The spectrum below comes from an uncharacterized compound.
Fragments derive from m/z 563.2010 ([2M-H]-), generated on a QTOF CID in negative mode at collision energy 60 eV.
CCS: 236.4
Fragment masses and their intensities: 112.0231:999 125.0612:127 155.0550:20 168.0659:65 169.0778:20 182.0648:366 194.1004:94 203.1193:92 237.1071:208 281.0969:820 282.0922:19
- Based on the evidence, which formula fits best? C13H18N2O3S
- Give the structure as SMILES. CCc1ncc(C(=O)NC2(C(=O)O)CCCCC2)s1
